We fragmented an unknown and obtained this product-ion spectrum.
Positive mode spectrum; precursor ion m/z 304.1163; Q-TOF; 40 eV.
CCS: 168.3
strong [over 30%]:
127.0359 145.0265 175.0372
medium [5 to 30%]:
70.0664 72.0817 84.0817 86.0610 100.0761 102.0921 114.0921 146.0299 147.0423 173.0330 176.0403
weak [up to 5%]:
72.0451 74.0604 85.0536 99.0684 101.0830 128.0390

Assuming [M+H]+, what neutral mass results? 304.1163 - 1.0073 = 303.1090 Da.
A 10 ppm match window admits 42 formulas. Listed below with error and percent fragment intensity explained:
C14H16F3NO3 +2.6 ppm, 80%
C12H13N7O3 +3.4 ppm, 70%
C8H18FN3O8 +4.1 ppm, 73%
Assigned: C14H16F3NO3; ppm error +2.6; rings + double bonds 6.
Interpreting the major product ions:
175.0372 C8H6F3O+, loss of C6H11NO2
147.0423 C7H6F3+, loss of C7H11NO3
145.0265 C7H4F3+, loss of C7H13NO3
127.0359 C7H5F2+, loss of C7H12FNO3
114.0921 C6H12NO+, loss of C8H5F3O2
Structural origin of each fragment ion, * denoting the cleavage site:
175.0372 *COc1cccc(C(F)(F)F)c1
147.0423 *c1cccc(C(F)(F)F)c1
145.0265 *c1cccc(C(F)(F)F)c1
Match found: C14H16F3NO3 / O=C(COc1cccc(C(F)(F)F)c1)N1CCCOCC1
